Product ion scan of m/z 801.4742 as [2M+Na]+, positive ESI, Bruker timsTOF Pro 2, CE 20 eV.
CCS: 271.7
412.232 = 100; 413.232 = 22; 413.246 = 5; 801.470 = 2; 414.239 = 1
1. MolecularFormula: C20H31N5O3
